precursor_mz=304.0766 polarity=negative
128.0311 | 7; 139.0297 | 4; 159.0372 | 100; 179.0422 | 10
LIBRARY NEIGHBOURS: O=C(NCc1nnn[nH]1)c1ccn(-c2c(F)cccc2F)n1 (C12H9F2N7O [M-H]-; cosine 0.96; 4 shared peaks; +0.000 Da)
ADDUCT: [M-H]-
FORMULA: C12H9F2N7O
FRAGMENTS: 179.0422 C9H5F2N2-; 139.0297 C9H3N2-
SMILES: O=C(NCc1nnn[nH]1)c1ccn(-c2ccc(F)cc2F)n1
INSTRUMENT: Bruker timsTOF Pro 2
COLLISION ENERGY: 40 eV
CCS: 175.1
